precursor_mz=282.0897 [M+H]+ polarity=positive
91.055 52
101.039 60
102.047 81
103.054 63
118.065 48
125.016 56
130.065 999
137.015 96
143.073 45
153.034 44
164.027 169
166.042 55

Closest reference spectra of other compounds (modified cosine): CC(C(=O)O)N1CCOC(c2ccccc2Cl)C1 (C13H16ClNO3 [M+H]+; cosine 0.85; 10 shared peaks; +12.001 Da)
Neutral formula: C14H16ClNO3
Can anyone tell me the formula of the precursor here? C14H17ClNO3+
Proposed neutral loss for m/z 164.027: C5H10O3
2D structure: O=C1OCCC1N1CCOC(c2ccc(Cl)cc2)C1
Instrument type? Bruker timsTOF Pro 2
Energy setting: 60 eV
CCS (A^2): 167.7
